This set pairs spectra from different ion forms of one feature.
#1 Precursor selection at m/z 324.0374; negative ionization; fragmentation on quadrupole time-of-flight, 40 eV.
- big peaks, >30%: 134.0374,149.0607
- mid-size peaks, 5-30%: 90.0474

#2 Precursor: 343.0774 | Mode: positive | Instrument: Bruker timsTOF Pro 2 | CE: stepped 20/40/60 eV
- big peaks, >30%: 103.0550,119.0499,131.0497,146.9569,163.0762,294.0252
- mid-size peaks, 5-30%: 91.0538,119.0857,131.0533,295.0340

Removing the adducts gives 325.0447 from 324.0374 as [M-H]-, 325.0436 from 343.0774 as [M+NH4]+.
Formula	C14H15NO4S2
Fragments	from the [M-H]- precursor, 149.0607 C9H9O2-; 134.0374 C8H6O2-; 90.0474 C7H6-
Smiles	COC(=O)c1ccc(CCNS(=O)(=O)c2cccs2)cc1
Name	methyl 4-[2-(thiophene-2-sulfonamido)ethyl]benzoate
